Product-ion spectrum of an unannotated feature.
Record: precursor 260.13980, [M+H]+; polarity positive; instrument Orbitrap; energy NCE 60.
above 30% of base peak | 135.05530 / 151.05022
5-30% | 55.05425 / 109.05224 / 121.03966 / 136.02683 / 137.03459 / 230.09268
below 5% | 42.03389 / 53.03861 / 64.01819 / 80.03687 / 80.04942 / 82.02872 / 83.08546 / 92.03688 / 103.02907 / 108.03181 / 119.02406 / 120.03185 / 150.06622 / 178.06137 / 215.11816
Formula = C14H17N3O2
Groups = methoxy, pyridine
Smiles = CC(C)(c1nc(-c2ccnc(OC)c2)no1)C1CC1
